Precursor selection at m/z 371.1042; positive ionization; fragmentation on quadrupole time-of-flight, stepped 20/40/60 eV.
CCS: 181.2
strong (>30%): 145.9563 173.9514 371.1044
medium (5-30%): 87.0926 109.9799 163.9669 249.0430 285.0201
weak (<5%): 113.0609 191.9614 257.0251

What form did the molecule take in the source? [M+H]+
Candidate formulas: C16H20Cl2N4O2 (+1.6 ppm), C22H15ClN4 (-4.3 ppm), C11H14N8O7 (-4.4 ppm); 147 CHNOPSFCl formulas within 10 ppm
Empirical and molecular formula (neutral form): C16H20Cl2N4O2
What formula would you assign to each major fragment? 285.0201 C12H11Cl2N2O2+, 249.0430 C12H10ClN2O2+, 173.9514 C6H2Cl2NO+, 145.9563 C5H2Cl2N+, 109.9799 C5HClN+, 87.0926 C4H11N2+
Elucidated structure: O=C(c1ncc(Cl)cc1Cl)N1CCCC(C(=O)N2CCNCC2)C1
